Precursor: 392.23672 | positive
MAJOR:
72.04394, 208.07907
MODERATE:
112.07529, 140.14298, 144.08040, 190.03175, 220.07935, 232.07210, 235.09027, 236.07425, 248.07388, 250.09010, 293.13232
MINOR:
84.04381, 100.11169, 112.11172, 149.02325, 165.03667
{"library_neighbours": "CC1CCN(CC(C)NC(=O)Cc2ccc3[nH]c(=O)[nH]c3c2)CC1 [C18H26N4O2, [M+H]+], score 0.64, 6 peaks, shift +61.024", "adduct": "[M+H]+", "candidate_formulas": "C21H33N3O2S (+0.2 ppm), C16H34ClN7S (+2.4 ppm), C19H38NO3PS (-4.0 ppm); 22 CHNOPSFCl formulas within 5 ppm", "formula": "C21H33N3O2S", "fragments": "293.13232 C15H21N2O2S+; 208.07907 C11H14NOS+; 72.04394 C3H6NO+", "groups": "amide; tertiary amine; piperidine; thiophene", "smiles": "CC1CCN(CCCNC(=O)C2CCc3sc(C(=O)N(C)C)cc3C2)CC1", "name": "N2,N2-DIMETHYL-N5-[3-(4-METHYLPIPERIDIN-1-YL)PROPYL]-4,5,6,7-TETRAHYDRO-1-BENZOTHIOPHENE-2,5-DICARBOXAMIDE", "instrument": "Orbitrap ID-X", "collision_energy": "60% (normalized)"}
